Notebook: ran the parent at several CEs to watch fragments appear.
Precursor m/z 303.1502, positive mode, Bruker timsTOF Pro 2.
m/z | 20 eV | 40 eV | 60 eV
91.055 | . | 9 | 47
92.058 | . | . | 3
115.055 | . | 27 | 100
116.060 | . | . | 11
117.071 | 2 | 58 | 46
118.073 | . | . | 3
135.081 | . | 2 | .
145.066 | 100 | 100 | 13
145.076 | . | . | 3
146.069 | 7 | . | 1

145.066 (C10H9O+) dominates at low energy and 115.055 (C9H7+) at high energy.
ADDUCT	[M+H]+
FRAGMENTS	145.066 C10H9O+; 117.071 C9H9+; 115.055 C9H7+; 91.055 C7H7+
FORMULA	C20H18N2O
NAME	N-[1-(3-cyanophenyl)cyclopropyl]-2,3-dihydro-1H-indene-5-carboxamide
SMILES	N#Cc1cccc(C2(NC(=O)c3ccc4c(c3)CCC4)CC2)c1
